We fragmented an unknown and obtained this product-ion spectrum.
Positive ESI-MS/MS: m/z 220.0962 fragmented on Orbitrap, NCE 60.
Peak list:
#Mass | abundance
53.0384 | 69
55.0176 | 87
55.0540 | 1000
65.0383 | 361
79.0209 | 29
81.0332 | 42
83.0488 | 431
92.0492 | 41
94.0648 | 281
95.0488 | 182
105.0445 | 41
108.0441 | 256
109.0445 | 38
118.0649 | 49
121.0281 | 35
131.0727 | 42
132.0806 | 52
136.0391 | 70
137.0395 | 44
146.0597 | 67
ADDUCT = [M+H]+
FORMULA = C12H13NO3
SMILES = CC1CC1C(=O)Nc1ccc(C(=O)O)cc1
